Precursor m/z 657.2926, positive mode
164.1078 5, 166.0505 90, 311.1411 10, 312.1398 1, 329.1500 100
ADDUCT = [2M+H]+
FORMULA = C18H20N2O4
FRAGMENTS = 329.1500 C18H21N2O4+, 166.0505 C8H8NO3+, 164.1078 C10H14NO+
SMILES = Cc1cc(O)cc(=O)n1CC(=O)NC1c2ccccc2CCC1O
INSTRUMENT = Bruker timsTOF Pro 2
COLLISION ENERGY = 20 eV
CCS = 256.4
